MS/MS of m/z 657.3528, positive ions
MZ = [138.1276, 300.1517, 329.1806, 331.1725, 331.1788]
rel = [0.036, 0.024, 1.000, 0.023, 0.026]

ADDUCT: [2M+H]+
FORMULA: C18H24N4S
SMILES: c1ccc(Cc2nnc(N3CCCC(C4CCNC4)C3)s2)cc1
INSTRUMENT: Bruker timsTOF Pro 2
COLLISION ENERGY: 60 eV
CCS: 257.9
